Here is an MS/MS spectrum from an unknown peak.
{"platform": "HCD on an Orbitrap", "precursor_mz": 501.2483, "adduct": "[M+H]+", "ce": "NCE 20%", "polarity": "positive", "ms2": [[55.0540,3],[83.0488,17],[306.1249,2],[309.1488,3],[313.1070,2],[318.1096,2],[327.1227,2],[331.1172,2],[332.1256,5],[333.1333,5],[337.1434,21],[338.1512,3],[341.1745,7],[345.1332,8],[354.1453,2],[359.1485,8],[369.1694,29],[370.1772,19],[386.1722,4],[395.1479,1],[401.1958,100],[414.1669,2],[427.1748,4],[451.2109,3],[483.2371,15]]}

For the [M+H]+ case the neutral comes to 501.2483 - 1.0073 = 500.2410 Da.
At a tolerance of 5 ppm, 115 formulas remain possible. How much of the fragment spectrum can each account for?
C28H36O8 0.0 ppm, 98%
C19H38FN4O8P -0.2 ppm, 83%
C22H43ClFN2O3PS +1.1 ppm, 85%
C20H40N2O10S +1.3 ppm, 86%
C22H37FN6O2S2 +1.4 ppm, 96%
Record: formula C28H36O8; mass accuracy 0.0 ppm; RDBE 11; chosen by fragment support.
Diagnostic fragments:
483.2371 C28H35O7+, loss of water (H2O)
401.1958 C23H29O6+, loss of C5H8O2
370.1772 C22H26O5+, loss of C6H11O3
369.1694 C22H25O5+, loss of C6H12O3
345.1332 C19H21O6+, loss of C9H16O2
337.1434 C21H21O4+, loss of C7H16O4
83.0488 C5H7O+, loss of C23H30O7
Putative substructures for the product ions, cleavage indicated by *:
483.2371 *C1(C)Cc2cc(OC)c(OC)c(OC)c2-c2c(cc(OC)c(OC)c2OC(=O)C(C)=CC)CC1C
401.1958 *c1c(OC)c(OC)cc2c1-c1c(cc(OC)c(OC)c1OC)CC(C)(O)C(C)C2
83.0488 *C(=O)C(C)=CC
Compound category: Phenylpropanoids and polyketides / Tannins
Best-documented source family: Schisandraceae
Hence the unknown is CC=C(C)C(=O)Oc1c(OC)c(OC)cc2c1-c1c(cc(OC)c(OC)c1OC)CC(C)(O)C(C)C2, corresponding to C28H36O8.
Other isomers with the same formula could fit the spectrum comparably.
